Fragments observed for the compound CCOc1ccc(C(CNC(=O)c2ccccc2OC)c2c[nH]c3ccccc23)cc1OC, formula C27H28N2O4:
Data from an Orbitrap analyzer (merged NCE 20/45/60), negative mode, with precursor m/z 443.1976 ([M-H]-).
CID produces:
# MZ | Abundance
250.0854 | 100
235.0620 | 84
443.1951 | 73
236.0698 | 33
41.9979 | 30
150.0548 | 11
207.0673 | 7
208.0751 | 4
251.0933 | 3
234.0543 | 2
